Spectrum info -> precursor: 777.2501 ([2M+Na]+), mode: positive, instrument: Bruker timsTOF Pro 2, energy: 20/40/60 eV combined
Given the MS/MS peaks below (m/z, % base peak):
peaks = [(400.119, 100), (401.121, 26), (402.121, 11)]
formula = C19H23NO5S
